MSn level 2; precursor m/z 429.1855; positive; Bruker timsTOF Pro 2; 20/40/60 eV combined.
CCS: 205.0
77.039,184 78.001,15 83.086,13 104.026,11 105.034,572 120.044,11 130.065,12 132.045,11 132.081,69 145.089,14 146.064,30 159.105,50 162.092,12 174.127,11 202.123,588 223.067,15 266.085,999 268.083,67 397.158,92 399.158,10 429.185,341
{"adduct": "[M+H]+", "formula": "C23H28N2O4S", "precursor_ion": "C23H29N2O4S+", "fragments": "397.158 C22H25N2O3S+; 266.085 C13H16NO3S+; 132.081 C9H10N+; 105.034 C7H5O+; 77.039 C6H5+", "diagnostic_ions": "105.034 = benzoyl; 77.039 = phenyl", "smiles": "COC1Cc2ccccc2N(C(=O)c2ccc(S(=O)(=O)N3CCCCC3C)cc2)C1"}
